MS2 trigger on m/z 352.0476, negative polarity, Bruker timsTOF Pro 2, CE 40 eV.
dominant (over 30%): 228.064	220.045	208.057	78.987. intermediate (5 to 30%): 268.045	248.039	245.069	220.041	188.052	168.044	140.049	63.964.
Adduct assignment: [M-H]-
Monoisotopic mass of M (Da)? 353.0545
What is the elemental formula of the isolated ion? C13H13F3NO5S-
Identify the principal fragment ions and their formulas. 78.987 CH3O2S-, 63.964 O2S-
Fragment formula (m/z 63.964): O2S-
Which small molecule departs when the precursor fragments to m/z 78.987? C12H10F3NO3
Neutral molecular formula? C13H14F3NO5S
Sum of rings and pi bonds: 6
Which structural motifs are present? carboxylic acid, amide, sulfone, benzene ring, trifluoromethyl
Canonical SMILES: CC(CC(=O)Nc1cc(C(=O)O)cc(S(C)(=O)=O)c1)C(F)(F)F
Name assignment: 3-methanesulfonyl-5-(4,4,4-trifluoro-3-methylbutanamido)benzoic acid
